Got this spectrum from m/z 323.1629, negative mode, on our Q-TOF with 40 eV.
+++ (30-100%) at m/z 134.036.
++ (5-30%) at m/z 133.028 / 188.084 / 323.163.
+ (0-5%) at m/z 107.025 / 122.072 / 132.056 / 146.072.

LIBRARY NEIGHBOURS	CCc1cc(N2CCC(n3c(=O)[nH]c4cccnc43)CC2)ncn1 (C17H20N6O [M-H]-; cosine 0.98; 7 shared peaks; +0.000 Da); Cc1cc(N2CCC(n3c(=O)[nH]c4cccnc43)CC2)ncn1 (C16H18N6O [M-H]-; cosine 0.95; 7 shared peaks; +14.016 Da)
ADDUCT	[M-H]-
CANDIDATE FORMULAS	C14H29O6P (0.0 ppm), C17H20N6O (+1.0 ppm), C13H25FN2O6 (+1.6 ppm), C16H30ClFOS (+3.7 ppm), C16H25ClN4O (-4.7 ppm); 34 CHNOPSFCl formulas within 10 ppm
FORMULA	C17H20N6O
SMILES	c1ccc2[nH]c(=O)n(C3CCN(c4cc(C)nc(C)n4)CC3)c2n1
